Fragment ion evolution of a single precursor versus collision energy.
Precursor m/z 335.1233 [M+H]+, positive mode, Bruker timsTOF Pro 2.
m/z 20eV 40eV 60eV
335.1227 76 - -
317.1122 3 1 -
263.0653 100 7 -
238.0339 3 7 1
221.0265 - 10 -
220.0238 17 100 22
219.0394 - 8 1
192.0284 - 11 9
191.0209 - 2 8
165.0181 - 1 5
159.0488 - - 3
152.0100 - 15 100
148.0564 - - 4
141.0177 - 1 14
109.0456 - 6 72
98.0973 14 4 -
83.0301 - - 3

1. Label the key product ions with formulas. 263.0653 C13H12FN2OS+; 220.0238 C11H7FNOS+; 192.0284 C10H7FNS+; 109.0456 C7H6F+; 98.0973 C6H12N+
2. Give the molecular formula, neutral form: C17H19FN2O2S
3. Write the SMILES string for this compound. CC1(C)CN(C(=O)c2csc(Cc3ccccc3F)n2)CCO1
